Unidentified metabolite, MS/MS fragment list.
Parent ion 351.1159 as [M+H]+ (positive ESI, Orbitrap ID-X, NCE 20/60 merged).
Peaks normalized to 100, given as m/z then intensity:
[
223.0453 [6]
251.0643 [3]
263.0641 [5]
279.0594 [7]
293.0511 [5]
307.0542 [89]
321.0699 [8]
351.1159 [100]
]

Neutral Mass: 350.1089
Precursor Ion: C20H19N2O2S+
Fragments: 321.0699 C18H13N2O2S+; 307.0542 C17H11N2O2S+; 279.0594 C16H11N2OS+
Formula: C20H18N2O2S
Groups: aniline nitrogen; benzene ring; thiazole
Name: Coumarin 6
Smiles: c1(=O)oc2cc(N(CC)CC)ccc2cc1-c1nc2ccccc2s1
Main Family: Apiaceae
